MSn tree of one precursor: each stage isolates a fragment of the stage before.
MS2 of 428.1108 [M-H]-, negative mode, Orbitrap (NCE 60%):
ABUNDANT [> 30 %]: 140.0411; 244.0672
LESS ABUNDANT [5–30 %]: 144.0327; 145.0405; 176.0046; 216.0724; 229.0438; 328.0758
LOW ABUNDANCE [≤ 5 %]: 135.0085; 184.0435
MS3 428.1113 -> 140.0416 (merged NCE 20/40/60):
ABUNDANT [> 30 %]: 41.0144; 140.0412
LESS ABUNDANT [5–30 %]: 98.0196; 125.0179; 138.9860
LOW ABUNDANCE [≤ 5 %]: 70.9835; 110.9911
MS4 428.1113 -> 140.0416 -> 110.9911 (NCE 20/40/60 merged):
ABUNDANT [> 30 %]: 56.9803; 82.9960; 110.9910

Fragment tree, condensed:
C21H22N3O3S2- -(C15H14NO3S)-> C6H8N2S-
{"formula": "C21H23N3O3S2", "smiles": "CC(C)c1csc(NC(=O)c2ccc(S(=O)(=O)N(C)Cc3ccccc3)cc2)n1"}
